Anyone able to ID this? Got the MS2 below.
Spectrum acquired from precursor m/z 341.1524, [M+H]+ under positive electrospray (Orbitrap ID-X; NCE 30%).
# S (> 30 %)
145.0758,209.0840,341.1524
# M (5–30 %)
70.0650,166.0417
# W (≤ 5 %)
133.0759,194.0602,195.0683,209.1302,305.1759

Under [M+H]+, neutral M equals 341.1524 - 1.0073 = 340.1451 Da.
Q: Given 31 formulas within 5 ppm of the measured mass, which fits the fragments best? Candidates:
C19H21ClN4 -1.0 ppm, 100%
C16H24N2O4S -1.6 ppm, 95%
C14H18F2N6O2 -2.4 ppm, 95%
C15H22FN4O2P -3.9 ppm, 98%
C16H22ClFN4O -4.4 ppm, 98%
Coverage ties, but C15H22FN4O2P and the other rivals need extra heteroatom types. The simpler C19H21ClN4 is right (-1.0 ppm; RDBE 11).
Fragments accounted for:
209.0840 C11H14ClN2+, loss of C8H8N2
166.0417 C9H9ClN+, loss of C10H13N3
145.0758 C9H9N2+, loss of C10H13ClN2
70.0650 C4H8N+, loss of C15H14ClN3
Solution: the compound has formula C19H21ClN4 and SMILES Cn1c(CN2CCN(c3cccc(Cl)c3)CC2)nc2ccccc21.
